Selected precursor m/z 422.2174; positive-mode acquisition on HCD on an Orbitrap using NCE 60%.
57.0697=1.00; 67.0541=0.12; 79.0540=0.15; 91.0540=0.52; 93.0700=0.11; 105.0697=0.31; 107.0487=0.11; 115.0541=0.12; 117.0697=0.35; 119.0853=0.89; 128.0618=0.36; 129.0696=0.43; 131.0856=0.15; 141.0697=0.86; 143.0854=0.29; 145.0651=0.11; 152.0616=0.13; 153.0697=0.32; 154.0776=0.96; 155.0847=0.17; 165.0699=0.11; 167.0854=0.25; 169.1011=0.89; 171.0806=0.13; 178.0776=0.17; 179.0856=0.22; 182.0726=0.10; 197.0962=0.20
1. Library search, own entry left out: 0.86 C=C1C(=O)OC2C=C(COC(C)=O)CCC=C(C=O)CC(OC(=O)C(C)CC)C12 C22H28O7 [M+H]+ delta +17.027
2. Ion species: [M+NH4]+
3. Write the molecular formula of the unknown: C22H28O7
4. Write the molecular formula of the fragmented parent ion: C22H32NO7+
5. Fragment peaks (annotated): 197.0962 C14H13O+; 67.0541 C5H7+; 57.0697 C4H9+
6. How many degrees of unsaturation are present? 9
